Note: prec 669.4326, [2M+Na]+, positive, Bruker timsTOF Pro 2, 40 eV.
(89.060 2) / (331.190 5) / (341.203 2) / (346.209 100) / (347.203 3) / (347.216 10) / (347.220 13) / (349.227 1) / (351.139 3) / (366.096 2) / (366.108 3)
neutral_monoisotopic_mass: 323.2209. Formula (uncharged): C17H29N3O3. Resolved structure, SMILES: CCc1nn(C)c(OC)c1CNC(=O)C1CCCOC1C(C)C. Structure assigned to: N-[(3-ethyl-5-methoxy-1-methyl-1H-pyrazol-4-yl)methyl]-2-(propan-2-yl)oxane-3-carboxamide.
